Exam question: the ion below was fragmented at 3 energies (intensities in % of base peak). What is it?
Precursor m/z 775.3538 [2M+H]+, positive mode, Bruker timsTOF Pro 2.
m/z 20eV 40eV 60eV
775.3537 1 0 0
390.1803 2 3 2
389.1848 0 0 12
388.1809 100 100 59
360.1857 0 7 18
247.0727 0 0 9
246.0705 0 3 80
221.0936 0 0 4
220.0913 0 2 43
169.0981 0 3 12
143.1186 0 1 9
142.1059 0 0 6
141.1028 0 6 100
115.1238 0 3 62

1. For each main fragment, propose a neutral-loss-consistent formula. 360.1857 C18H26N5OS+, 246.0705 C12H12N3OS+, 220.0913 C11H14N3S+, 141.1028 C7H13N2O+, 115.1238 C6H15N2+
2. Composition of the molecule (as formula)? C19H25N5O2S
3. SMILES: C1CN(C(=O)Nc2nnc(C(C)(C)c3ccccc3)s2)C(C(C)C)C(=O)N1
